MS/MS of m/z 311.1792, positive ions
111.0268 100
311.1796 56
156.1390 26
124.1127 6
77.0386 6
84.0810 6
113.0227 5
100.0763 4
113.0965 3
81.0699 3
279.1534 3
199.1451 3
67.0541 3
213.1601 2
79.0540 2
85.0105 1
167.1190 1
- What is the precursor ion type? [M+H]+
- MolecularFormula: C16H26N2O2S
- Which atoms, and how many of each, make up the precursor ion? C16H27N2O2S+
- What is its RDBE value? 5
- Molecular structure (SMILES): COC1CCN(CC(=O)NCc2sccc2C)CC1(C)C
- Can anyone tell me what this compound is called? 2-(4-methoxy-3,3-dimethylpiperidin-1-yl)-N-[(3-methylthiophen-2-yl)methyl]acetamide
- Which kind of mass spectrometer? Bruker timsTOF Pro 2
- Which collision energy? 20/40/60 eV combined
- CCS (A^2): 179.9
